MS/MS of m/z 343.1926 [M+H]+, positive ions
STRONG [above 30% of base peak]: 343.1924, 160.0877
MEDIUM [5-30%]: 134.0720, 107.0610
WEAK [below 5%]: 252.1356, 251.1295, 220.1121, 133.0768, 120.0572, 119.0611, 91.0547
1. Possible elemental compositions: C19H31FS2 (+0.6 ppm), C13H31ClN4O2S (-0.9 ppm), C22H22N4 (+2.6 ppm), C14H23F5N4 (+3.0 ppm); 41 CHNOPSFCl formulas within 10 ppm
2. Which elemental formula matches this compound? C22H22N4
3. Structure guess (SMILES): N(Cc1cn2c(C)cc(C)nc2n1)c1ccccc1Cc1ccccc1
4. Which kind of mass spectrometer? Bruker timsTOF Pro 2
5. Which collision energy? 20/40/60 eV combined
6. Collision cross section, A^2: 179.1
